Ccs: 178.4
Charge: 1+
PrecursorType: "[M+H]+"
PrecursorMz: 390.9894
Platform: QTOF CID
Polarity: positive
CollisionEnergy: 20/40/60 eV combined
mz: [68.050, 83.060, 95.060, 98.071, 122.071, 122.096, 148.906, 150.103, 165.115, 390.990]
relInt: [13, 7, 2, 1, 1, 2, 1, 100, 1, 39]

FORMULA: C12H15BrN4O2S2
SMILES: CCc1nc2n(n1)CCCC2NS(=O)(=O)c1ccc(Br)s1
NAME: 5-bromo-N-{2-ethyl-5H,6H,7H,8H-[1,2,4]triazolo[1,5-a]pyridin-8-yl}thiophene-2-sulfonamide
